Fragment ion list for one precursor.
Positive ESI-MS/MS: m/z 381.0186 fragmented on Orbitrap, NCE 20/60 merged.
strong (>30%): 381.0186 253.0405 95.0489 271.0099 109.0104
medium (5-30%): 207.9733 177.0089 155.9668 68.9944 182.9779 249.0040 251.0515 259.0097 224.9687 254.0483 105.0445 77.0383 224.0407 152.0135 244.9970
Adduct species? [M+H]+
Which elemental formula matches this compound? C16H8ClF3N4S
Output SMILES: FC(F)(F)c1nnc2c(Sc3ccccc3)nc3ccc(Cl)cc3n12
